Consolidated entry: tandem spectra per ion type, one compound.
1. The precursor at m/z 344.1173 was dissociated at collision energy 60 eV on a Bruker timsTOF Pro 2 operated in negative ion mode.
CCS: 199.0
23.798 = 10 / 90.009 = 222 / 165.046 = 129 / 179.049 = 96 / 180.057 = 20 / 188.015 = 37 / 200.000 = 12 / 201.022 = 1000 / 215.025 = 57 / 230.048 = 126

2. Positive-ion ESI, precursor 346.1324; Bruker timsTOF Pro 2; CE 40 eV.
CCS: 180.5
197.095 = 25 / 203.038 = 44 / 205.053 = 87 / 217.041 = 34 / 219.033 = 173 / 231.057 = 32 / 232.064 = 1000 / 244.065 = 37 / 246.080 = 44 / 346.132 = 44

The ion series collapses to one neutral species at 345.1246 from 344.1173 as [M-H]-, 345.1251 from 346.1324 as [M+H]+.
FORMULA: C18H20ClN3O2
FRAGMENTS: from the [M+H]+ precursor, 246.080 C13H13ClN3+, 244.065 C13H11ClN3+, 232.064 C12H11ClN3+, 205.053 C11H10ClN2+, 203.038 C11H8ClN2+
NAME: 8-chloro-4-{[(4-hydroxyoxan-4-yl)methyl](methyl)amino}-6-methylquinoline-3-carbonitrile
SMILES: Cc1cc(Cl)c2ncc(C#N)c(N(C)CC3(O)CCOCC3)c2c1
